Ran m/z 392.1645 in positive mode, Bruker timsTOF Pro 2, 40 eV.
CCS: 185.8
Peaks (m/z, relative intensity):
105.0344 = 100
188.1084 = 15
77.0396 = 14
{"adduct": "[M+H]+", "neutral_mass": "391.1566", "formula": "C19H25N3O4S", "diagnostic_ions": "105.0344 = benzoyl, 77.0396 = phenyl", "name": "1-benzoyl-N-{[3-(propan-2-yl)-1,2-oxazol-5-yl]methyl}piperidine-3-sulfonamide", "smiles": "CC(C)c1cc(CNS(=O)(=O)C2CCCN(C(=O)c3ccccc3)C2)on1"}
